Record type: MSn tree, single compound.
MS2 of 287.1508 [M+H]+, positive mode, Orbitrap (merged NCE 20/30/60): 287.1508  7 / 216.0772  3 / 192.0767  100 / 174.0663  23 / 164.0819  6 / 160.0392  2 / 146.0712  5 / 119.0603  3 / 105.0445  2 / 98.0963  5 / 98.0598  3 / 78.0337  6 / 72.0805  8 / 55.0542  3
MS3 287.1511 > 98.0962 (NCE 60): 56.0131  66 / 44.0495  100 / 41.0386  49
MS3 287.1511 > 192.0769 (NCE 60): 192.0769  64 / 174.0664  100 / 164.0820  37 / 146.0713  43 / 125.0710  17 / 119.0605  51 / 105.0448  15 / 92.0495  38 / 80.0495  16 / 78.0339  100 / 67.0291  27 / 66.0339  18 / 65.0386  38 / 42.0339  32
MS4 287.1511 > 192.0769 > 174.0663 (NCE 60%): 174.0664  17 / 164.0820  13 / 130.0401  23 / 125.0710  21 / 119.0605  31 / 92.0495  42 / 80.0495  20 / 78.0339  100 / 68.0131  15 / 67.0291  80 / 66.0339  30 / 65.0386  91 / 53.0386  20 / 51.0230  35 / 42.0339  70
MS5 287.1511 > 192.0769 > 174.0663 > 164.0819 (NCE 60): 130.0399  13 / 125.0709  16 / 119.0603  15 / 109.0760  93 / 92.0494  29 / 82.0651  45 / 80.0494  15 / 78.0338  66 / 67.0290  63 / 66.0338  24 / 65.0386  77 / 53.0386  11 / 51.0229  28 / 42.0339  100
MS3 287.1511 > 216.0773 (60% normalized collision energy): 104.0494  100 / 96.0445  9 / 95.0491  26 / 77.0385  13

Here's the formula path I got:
C15H19N4O2+ -(C9H7N3O2)-> C6H12N+
C15H19N4O2+ -(C4H9N)-> C11H10N3O2+
{"formula": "C15H18N4O2", "smiles": "Cc1cc(C)n2ncc(C(=O)N3CCOCC34CC4)c2n1"}
